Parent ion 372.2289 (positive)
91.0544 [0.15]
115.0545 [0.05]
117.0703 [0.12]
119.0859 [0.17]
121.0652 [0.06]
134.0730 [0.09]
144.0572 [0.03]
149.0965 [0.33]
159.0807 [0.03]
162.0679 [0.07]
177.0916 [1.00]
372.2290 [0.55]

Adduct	[M+H]+
Neutral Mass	371.2209
Formula	C21H29N3O3
Smiles	c1c(OC)cc2c(c1CNC1CCCOC1c1nccn1CC)OC(C)C2
Instrument	Bruker timsTOF Pro 2
Collision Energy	stepped 20/40/60 eV
Ccs	190.1
